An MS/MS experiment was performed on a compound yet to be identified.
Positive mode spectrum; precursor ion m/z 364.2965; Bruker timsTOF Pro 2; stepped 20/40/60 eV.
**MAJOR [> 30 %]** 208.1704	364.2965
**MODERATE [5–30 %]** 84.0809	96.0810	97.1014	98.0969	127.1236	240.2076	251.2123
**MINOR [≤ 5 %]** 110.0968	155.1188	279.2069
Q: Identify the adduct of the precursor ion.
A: [M+H]+
Q: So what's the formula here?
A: C21H37N3O2
Q: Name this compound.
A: rac-N-(cyclobutylmethyl)-2-({[(3R,4S)-1-(2-cyclohexylacetyl)-4-methylpyrrolidin-3-yl]methyl}amino)acetamide
Q: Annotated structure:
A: CC1CN(C(=O)CC2CCCCC2)CC1CNCC(=O)NCC1CCC1
